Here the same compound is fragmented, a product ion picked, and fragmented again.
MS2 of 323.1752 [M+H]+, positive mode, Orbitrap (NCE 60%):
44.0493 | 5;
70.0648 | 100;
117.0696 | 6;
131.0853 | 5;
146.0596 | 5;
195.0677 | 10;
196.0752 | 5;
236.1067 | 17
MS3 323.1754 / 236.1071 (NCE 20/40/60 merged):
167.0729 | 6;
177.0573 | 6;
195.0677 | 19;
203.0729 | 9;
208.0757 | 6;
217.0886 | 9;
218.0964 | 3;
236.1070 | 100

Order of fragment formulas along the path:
C20H23N2O2+, minus C4H9NO gives C16H14NO+
Q: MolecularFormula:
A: C20H22N2O2
Q: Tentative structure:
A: C=CC12CN(C)C3C4COC(CC41)C1(C(=O)Nc4ccccc41)C32
Q: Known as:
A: Gelsemine
Q: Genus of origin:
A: Gelsemium
